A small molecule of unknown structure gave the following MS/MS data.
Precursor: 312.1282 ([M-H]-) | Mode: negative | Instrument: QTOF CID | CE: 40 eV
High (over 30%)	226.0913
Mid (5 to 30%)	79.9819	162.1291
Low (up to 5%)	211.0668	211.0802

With [M-H]- as the ion type, we get M = 312.1282 + 1.0073 = 313.1355.
Elemental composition C15H23NO4S (+2.2 ppm, RDBE 5), picked from 31 formulas within 10 ppm.
Consistent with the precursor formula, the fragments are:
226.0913 C11H16NO2S-, loss of C4H6O2
79.9819 H2NO2S-, loss of C15H20O2
Substructure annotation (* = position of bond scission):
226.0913 *NS(=O)(=O)c1cc(C(C)(C)C)ccc1C
79.9819 *NS(*)(=O)=O
Confirmed: Cc1ccc(C(C)(C)C)cc1S(=O)(=O)NCCCC(=O)O (C15H23NO4S).
